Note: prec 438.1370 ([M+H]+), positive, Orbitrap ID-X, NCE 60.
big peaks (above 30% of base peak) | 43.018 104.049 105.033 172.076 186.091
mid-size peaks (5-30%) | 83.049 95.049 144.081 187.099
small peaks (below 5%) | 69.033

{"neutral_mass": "437.1297", "formula": "C24H23NO5S", "rdbe": "14", "smiles": "COC(Cc1ccc(OCCc2nc(-c3ccccc3)oc2C)c2ccsc12)C(=O)O", "name": "Aleglitazar"}
